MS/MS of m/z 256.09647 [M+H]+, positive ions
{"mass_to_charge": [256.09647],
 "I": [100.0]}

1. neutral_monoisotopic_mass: 255.0895
2. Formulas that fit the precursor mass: C13H15F2NS (-0.5 ppm), C15H13NO3 (-1.4 ppm), C7H15ClFN5O2 (-2.5 ppm), C8H19ClN3O2P (-4.5 ppm); 12 CHNOPSFCl formulas within 5 ppm
3. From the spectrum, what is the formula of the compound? C15H13NO3
4. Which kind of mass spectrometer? Orbitrap ID-X
5. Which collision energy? NCE 20%
